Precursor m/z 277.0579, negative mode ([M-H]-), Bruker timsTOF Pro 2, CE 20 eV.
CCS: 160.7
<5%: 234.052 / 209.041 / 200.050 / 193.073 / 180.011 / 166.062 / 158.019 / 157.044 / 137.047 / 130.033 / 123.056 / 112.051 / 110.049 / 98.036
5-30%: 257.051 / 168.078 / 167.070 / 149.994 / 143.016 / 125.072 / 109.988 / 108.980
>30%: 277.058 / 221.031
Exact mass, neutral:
278.0649
Precursor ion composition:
C9H11F2N4O2S-
Which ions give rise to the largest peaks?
257.051 C9H10FN4O2S-, 221.031 C6H7F2N4OS-, 149.994 C3H2F2N3S-, 125.072 C6H9N2O-
Composition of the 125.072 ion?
C6H9N2O-
Which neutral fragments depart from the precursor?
FH (hydrogen fluoride) to 257.051
Molecular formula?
C9H12F2N4O2S
What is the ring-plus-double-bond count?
5
Which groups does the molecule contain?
alcohol, urea
Translate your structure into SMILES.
N1(C(=O)Nc2nnc(C(F)F)s2)CC(O)(CC)C1
